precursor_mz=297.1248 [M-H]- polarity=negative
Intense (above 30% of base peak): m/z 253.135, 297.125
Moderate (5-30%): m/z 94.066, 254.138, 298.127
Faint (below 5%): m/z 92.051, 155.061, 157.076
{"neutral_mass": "298.1317", "formula": "C17H18N2O3", "neutral_losses": "CO2 (carbon dioxide) to 253.135", "smiles": "N#CC1(C(=O)N2CCc3ccc(C(=O)O)cc3C2)CCCC1", "instrument": "Bruker timsTOF Pro 2", "collision_energy": "stepped 20/40/60 eV", "ccs": "180.4"}
